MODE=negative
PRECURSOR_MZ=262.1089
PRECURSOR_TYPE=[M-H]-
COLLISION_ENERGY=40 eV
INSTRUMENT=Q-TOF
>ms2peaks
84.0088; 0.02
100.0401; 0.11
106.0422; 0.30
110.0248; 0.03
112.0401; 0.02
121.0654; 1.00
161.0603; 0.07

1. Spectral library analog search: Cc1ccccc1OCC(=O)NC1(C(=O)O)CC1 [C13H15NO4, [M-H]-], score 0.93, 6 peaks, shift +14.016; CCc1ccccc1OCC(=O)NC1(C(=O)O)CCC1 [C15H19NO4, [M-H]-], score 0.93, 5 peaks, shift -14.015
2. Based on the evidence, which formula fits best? C14H17NO4
3. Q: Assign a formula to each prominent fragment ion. 121.0654 C8H9O-; 106.0422 C7H6O-; 100.0401 C4H6NO2-
4. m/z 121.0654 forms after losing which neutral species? C6H7NO3
5. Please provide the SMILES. CCc1ccccc1OCC(=O)NC1(C(=O)O)CC1
